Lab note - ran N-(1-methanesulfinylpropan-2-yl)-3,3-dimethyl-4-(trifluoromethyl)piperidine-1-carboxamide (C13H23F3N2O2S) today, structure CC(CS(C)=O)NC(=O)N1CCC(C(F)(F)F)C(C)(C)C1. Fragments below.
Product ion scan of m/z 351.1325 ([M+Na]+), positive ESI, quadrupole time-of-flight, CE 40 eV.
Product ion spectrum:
81.0553	21
121.0567	2
138.0605	4
150.0756	21
161.1001	59
169.0259	4
170.0242	61
225.1209	100
265.1536	21
287.1303	76
